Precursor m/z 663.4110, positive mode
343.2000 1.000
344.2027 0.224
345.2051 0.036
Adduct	[2M+Na]+
Formula	C18H28N2O3
Instrument	Bruker timsTOF Pro 2
Collision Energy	20/40/60 eV combined
Ccs	255.8
